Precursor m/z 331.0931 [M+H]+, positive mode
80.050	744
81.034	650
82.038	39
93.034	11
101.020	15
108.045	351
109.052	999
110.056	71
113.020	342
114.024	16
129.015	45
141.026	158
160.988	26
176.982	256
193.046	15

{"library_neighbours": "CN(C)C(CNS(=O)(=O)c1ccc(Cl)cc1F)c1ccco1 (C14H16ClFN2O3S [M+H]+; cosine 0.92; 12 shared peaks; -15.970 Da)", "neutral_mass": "330.0850", "formula": "C14H16F2N2O3S", "precursor_ion": "C14H17F2N2O3S+", "fragments": "176.982 C6H3F2O2S+; 113.020 C6H3F2+; 109.052 C6H7NO+; 108.045 C6H6NO+; 81.034 C5H5O+; 80.050 C5H6N+", "smiles": "CN(C)C(CNS(=O)(=O)c1cc(F)ccc1F)c1ccco1", "instrument": "Bruker timsTOF Pro 2", "collision_energy": "40 eV", "ccs": "168.5"}
